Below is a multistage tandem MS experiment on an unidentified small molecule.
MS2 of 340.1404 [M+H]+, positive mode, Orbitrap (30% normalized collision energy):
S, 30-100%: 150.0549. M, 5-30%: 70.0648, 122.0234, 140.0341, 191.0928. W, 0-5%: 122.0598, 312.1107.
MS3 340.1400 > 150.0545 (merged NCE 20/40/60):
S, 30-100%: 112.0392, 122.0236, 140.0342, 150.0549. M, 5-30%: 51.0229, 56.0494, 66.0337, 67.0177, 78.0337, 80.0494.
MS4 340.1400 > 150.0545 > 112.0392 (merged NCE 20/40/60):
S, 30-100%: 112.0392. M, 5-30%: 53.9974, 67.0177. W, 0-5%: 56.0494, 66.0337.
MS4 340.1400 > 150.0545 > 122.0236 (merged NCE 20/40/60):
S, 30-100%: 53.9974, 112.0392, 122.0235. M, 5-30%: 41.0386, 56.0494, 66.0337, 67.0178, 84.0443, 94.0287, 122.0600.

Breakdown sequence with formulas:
C17H18N5O3+ -(C9H10N4O)-> C8H8NO2+ -(C3H2)-> C5H6NO2+
C17H18N5O3+ -(C9H10N4O)-> C8H8NO2+ -(C2H4)-> C6H4NO2+
Formula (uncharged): C17H17N5O3. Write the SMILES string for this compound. CCOc1ncccc1C(=O)N1CCC(Oc2nccnc2C#N)C1.
